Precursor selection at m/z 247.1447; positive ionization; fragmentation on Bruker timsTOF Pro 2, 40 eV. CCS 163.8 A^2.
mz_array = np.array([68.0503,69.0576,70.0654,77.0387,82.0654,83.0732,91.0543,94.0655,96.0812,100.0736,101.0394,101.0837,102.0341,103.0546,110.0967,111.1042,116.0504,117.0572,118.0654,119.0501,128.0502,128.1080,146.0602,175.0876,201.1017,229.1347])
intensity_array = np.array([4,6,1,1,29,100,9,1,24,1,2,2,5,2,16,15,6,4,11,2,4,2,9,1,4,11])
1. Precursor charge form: [M+H]+
2. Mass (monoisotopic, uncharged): 246.1368
3. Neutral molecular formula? C14H18N2O2
4. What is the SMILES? N#Cc1cccc(OCCN2CCCC(O)C2)c1
